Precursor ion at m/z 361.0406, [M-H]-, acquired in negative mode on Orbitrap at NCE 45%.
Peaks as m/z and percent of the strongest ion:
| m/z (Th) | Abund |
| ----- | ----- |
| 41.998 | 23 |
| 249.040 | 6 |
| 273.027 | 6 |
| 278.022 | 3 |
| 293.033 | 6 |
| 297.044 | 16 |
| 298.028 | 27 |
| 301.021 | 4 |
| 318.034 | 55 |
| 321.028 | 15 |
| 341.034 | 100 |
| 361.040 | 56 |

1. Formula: C15H8F6N2O2
2. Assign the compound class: Organoheterocyclic compounds > Benzimidazoles > Phenylbenzimidazoles
3. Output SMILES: O=c1[nH]c2cc(C(F)(F)F)ccc2n1-c1cc(C(F)(F)F)ccc1O
